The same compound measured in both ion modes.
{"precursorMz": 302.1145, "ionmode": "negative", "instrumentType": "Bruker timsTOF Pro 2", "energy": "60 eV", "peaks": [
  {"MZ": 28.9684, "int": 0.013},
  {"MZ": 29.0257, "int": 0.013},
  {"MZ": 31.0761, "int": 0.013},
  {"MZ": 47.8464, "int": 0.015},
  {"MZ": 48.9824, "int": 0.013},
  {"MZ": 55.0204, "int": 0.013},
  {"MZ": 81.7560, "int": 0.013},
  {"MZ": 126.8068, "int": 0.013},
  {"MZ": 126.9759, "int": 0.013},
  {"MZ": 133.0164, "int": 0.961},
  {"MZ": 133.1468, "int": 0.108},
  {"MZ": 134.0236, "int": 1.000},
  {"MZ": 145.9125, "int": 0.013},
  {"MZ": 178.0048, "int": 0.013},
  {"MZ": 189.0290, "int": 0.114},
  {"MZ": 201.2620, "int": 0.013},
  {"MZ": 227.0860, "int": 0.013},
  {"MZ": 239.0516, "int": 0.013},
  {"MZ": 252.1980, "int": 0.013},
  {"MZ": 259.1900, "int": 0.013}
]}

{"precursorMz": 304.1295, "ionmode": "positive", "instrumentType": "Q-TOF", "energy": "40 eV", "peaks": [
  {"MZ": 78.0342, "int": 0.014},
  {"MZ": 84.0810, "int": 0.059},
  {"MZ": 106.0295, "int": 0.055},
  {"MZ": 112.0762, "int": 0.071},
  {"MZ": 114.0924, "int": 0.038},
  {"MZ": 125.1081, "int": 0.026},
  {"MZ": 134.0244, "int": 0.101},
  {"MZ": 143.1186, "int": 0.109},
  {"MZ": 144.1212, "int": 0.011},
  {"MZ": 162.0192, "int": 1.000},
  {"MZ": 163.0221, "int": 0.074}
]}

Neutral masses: 303.1218 from 302.1145 as [M-H]-, 303.1222 from 304.1295 as [M+H]+.
Q: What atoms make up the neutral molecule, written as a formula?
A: C15H17N3O4
Q: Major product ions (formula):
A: from the [M-H]- precursor, 189.0290 C9H5N2O3-; 134.0236 C7H4NO2-; 133.0164 C7H3NO2-
Q: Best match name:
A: N-methyl-1-(2-oxo-2,3-dihydro-1,3-benzoxazole-5-carbonyl)piperidine-3-carboxamide
Q: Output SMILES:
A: CNC(=O)C1CCCN(C(=O)c2ccc3oc(=O)[nH]c3c2)C1
